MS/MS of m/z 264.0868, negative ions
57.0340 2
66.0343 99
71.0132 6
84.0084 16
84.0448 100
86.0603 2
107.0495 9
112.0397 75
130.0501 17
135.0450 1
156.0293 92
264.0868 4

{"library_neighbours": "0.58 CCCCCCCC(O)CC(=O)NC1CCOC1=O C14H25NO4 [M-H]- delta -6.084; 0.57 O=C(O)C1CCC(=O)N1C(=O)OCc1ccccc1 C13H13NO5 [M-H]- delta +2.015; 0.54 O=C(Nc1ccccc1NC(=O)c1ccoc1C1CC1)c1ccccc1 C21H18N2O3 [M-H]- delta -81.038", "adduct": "[M-H]-", "neutral_mass": "265.0950", "formula": "C13H15NO5", "groups": "carboxylic acid, alcohol, carbamate, benzene ring, pyrrolidine", "smiles": "O=C(O)C1CC(O)CN1C(=O)OCc1ccccc1", "instrument": "Orbitrap ID-X", "collision_energy": "30% (normalized)"}
